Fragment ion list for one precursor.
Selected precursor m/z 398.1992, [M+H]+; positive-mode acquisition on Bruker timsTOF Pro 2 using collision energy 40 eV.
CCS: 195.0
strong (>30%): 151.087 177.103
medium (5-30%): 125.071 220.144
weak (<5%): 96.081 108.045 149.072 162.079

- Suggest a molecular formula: C21H24FN5O2
- Name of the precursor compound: 1-{1-[3-(4-fluoro-3-methylphenyl)-1,2,4-oxadiazol-5-yl]ethyl}-4-(4-methoxypyridin-2-yl)piperazine
- Can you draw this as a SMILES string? c1cc(-c2noc(C(C)N3CCN(c4cc(OC)ccn4)CC3)n2)cc(C)c1F
